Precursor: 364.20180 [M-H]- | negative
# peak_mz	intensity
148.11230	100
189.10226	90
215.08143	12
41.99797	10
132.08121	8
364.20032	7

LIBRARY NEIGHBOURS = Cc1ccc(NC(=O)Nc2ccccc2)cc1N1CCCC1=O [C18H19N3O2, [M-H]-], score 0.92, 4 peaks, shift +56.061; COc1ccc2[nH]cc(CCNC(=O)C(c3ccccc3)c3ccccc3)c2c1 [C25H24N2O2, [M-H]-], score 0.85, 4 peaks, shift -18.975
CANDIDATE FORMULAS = C17H27F4N3O (+0.1 ppm), C22H27N3O2 (-3.4 ppm), C14H29ClFN7O (-4.2 ppm); 17 CHNOPSFCl formulas within 5 ppm
FORMULA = C22H27N3O2
FRAGMENTS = 215.08143 C12H11N2O2-; 189.10226 C11H13N2O-; 148.11230 C10H14N-; 132.08121 C9H10N-; 41.99797 CNO-
SMILES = CC(C)(C)c1ccc(NC(=O)NCC2CC(=O)N(c3ccccc3)C2)cc1
INSTRUMENT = Orbitrap ID-X
COLLISION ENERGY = merged NCE 15/20/60
